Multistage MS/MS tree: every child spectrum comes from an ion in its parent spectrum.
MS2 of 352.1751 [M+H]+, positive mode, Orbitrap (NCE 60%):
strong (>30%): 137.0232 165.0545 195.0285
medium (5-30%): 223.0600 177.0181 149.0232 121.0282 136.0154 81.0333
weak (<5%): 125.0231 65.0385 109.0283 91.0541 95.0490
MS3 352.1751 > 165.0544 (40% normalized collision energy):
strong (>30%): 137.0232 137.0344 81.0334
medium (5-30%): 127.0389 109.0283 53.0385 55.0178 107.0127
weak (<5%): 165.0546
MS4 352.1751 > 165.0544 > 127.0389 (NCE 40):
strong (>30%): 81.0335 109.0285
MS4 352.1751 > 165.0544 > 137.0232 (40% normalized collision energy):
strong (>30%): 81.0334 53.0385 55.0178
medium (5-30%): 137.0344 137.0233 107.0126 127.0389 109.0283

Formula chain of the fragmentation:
C18H26NO6+ -(C9H17NO3)-> C9H9O3+ -(C3H2)-> C6H7O3+
C18H26NO6+ -(C9H17NO3)-> C9H9O3+ -(C2H4)-> C7H5O3+
What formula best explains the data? C18H25NO6. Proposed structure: CCOc1cc(C(=O)N(C)CC2CCCCO2)ccc1OCC(=O)O.
